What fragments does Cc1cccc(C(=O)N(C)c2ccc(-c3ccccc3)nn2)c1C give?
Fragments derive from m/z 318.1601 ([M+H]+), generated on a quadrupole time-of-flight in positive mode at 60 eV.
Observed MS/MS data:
77.040   29
79.056   29
103.055   25
105.071   100
116.051   3
130.067   6
131.074   19
133.066   18
146.097   14
